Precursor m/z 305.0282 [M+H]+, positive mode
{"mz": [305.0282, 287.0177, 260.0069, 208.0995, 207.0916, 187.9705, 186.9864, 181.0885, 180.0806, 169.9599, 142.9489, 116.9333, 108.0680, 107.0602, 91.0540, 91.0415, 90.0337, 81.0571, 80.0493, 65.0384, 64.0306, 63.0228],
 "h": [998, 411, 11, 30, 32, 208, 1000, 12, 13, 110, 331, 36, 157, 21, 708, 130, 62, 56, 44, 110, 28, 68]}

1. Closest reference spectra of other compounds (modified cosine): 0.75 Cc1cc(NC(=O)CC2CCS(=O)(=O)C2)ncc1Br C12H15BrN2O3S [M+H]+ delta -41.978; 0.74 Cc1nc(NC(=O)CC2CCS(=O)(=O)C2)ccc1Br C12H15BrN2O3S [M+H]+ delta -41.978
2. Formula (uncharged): C14H13BrN2O
3. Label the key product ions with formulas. 287.0177 C14H12BrN2+, 207.0916 C14H11N2+, 186.9864 C6H8BrN2+, 169.9599 C6H5BrN+, 108.0680 C6H8N2+, 91.0540 C7H7+, 91.0415 C6H5N+, 90.0337 C6H4N+
4. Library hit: N-(5-bromo-6-methylpyridin-2-yl)-2-phenylacetamide
5. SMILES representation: Cc1nc(NC(=O)Cc2ccccc2)ccc1Br
6. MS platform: Orbitrap ID-X, MSn scans merged into one pseudo-MS2
7. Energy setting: merged NCE 20/30/40/60
